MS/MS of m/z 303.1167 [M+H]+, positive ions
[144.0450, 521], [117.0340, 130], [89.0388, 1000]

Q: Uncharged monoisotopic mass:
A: 302.1089
Q: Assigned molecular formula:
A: C16H18N2O2S
Q: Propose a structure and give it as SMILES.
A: CC1(C)CN(C(=O)c2cc3ccccc3c(=O)[nH]2)CCS1
Q: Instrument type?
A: Bruker timsTOF Pro 2
Q: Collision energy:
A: 60 eV
Q: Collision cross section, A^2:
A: 169.0
